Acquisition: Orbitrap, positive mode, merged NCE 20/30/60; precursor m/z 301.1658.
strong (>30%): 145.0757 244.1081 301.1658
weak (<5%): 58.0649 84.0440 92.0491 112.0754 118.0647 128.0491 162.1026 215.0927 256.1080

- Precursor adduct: [M+H]+
- Elemental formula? C16H20N4O2
- Structure, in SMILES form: CCN1CC(C(=O)NCc2nc3ccccc3n2C)CC1=O
